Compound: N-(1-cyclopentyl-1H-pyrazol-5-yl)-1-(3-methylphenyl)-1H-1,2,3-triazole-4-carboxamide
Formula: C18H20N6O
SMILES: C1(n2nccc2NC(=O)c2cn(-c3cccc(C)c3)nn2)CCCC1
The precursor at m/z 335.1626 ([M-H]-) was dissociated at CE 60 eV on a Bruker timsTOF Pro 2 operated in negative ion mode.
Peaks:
LARGE: 82.042; 105.034; 130.066
MEDIUM: 78.022; 92.025; 106.041; 129.059; 181.077
CCS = 194.0
